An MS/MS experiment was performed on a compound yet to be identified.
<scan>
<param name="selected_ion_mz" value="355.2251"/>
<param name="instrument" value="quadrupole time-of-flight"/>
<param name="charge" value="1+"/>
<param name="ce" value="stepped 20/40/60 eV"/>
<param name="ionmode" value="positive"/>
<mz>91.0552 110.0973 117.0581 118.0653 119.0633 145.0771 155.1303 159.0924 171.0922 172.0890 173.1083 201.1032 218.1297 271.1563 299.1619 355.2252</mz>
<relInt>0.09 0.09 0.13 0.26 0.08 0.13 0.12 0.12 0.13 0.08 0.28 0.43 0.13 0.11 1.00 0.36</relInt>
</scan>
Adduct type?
[M+H]+
Formula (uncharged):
C19H26N6O
Predicted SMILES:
CC(C)(C)n1cc(CNC2CC(=O)N(C3CC3)C2c2cccnc2)nn1
